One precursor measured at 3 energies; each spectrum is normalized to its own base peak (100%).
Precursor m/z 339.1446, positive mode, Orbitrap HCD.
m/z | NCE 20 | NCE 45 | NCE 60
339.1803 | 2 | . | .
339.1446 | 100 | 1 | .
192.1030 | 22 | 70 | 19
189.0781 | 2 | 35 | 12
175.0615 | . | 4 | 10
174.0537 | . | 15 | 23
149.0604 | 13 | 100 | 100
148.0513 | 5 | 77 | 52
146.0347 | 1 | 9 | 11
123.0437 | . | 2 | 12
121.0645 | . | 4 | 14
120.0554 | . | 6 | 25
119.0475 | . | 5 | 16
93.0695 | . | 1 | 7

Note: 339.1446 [C18H19N4O3+] is the top peak at low CE, replaced by 149.0604 [C9H9O2+] once the energy is high.
Name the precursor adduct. [M+H]+
Fragment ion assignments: 192.1030 C11H14NO2+, 189.0781 C9H9N4O+, 174.0537 C8H6N4O+, 149.0604 C9H9O2+, 148.0513 C7H6N3O+, 146.0347 C7H4N3O+, 123.0437 C7H7O2+, 121.0645 C8H9O+
Empirical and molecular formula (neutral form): C18H18N4O3
What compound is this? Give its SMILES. CCN(Cc1ccc2c(c1)OCCO2)C(=O)c1cnc2nc[nH]c2c1
